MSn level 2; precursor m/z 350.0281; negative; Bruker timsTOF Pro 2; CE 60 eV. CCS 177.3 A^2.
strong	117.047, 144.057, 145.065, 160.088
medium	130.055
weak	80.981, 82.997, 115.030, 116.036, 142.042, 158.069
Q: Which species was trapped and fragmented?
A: [M-H]-
Q: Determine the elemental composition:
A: C14H13N3O4S2
Q: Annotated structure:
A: CN(C)c1ccc(C#N)c(NS(=O)(=O)c2cc(C(=O)O)cs2)c1
